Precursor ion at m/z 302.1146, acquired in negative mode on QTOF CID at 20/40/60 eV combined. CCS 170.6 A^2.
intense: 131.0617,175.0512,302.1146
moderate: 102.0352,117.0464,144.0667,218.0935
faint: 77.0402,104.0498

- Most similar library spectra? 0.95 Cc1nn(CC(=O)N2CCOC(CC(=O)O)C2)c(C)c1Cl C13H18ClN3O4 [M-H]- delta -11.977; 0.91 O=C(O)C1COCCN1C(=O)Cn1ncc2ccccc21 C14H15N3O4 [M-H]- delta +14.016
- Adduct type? [M-H]-
- What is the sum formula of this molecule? C15H17N3O4
- Which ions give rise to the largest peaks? 144.0667 C6H10NO3-, 131.0617 C8H7N2-, 117.0464 C7H5N2-
- How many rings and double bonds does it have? 9
- Enter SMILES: c1ccc2c(c1)cnn2CC(=O)N1CCOC(CC(=O)O)C1
- State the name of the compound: 2-{4-[2-(1H-indazol-1-yl)acetyl]morpholin-2-yl}acetic acid
